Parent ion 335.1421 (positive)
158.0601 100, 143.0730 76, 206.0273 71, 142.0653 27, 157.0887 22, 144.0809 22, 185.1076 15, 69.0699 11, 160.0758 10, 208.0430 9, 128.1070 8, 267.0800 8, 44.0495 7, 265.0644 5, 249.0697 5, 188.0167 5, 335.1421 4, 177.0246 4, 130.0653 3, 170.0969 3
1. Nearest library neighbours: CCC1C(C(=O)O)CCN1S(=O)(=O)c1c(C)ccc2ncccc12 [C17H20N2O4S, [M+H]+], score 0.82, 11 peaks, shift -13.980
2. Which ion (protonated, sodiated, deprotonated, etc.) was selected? [M+H]+
3. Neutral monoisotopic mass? 334.1351
4. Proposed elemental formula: C17H22N2O3S
5. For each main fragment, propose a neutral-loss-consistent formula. 206.0273 C10H8NO2S+, 143.0730 C10H9N+, 142.0653 C10H8N+
6. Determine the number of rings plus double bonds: 8
7. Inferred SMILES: S(=O)(=O)(c1c(C)ccc2ncccc12)N1CCOCC1(C)CC
8. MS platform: Orbitrap ID-X
9. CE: NCE 45%
